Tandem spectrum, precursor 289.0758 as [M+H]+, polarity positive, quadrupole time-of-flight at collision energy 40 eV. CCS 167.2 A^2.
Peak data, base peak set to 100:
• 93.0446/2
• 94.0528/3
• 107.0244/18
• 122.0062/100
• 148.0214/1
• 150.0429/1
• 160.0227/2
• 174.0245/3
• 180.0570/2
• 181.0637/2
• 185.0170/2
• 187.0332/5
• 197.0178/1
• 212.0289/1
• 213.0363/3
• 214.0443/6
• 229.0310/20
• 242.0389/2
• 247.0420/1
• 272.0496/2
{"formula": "C13H12N4O2S", "smiles": "c1(NCc2cc(C#N)cs2)cnc(OC)c(C(N)=O)c1"}
